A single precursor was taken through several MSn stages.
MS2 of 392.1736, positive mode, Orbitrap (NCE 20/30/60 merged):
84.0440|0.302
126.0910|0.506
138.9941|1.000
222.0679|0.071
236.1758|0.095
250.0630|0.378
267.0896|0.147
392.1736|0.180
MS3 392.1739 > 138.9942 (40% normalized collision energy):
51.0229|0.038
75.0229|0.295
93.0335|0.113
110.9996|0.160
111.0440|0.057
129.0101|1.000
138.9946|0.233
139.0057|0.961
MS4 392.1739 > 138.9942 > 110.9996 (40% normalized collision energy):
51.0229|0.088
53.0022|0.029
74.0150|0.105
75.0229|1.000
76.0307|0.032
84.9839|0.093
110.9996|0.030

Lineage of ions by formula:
C20H27ClN3O3+ -(C13H23N3O2)-> C7H4ClO+ -(CO)-> C6H4Cl+
PRECURSOR_TYPE: [M+H]+
What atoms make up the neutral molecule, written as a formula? C20H26ClN3O3
Translate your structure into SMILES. CC(C)N1CC(NC(=O)C2CCCN(C(=O)c3ccc(Cl)cc3)C2)CC1=O
